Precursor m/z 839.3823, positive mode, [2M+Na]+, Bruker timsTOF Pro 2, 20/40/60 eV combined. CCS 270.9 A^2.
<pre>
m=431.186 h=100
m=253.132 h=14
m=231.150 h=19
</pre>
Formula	C23H25FN4O2
Rdbe	13
Smiles	Cc1ccc(-c2noc(C(C)N3CCCC(C(=O)Nc4ccccc4)C3)n2)cc1F
Name	1-{1-[3-(3-fluoro-4-methylphenyl)-1,2,4-oxadiazol-5-yl]ethyl}-N-phenylpiperidine-3-carboxamide
